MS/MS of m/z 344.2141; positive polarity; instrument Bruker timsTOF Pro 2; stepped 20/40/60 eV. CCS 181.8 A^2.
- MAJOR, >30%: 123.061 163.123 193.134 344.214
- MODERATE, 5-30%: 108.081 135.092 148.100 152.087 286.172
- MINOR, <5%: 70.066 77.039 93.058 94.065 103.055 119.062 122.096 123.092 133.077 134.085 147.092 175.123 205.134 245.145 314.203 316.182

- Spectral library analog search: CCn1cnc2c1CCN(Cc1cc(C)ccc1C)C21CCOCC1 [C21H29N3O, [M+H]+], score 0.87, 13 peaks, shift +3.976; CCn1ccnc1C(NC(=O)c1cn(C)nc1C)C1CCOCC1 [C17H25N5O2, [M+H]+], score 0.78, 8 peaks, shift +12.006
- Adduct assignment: [M+H]+
- What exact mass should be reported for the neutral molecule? 343.2060
- Suggest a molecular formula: C20H26FN3O
- What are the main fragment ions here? 193.134 C11H17N2O+, 163.123 C10H15N2+, 123.061 C8H8F+
- Inferred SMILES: CCn1cnc2c1CCN(Cc1cccc(C)c1F)C21CCOCC1
